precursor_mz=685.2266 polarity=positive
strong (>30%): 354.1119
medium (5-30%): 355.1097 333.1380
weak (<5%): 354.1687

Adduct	[2M+Na]+
Formula	C16H18ClN5O
Instrument	Bruker timsTOF Pro 2
Collision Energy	stepped 20/40/60 eV
Ccs	242.6
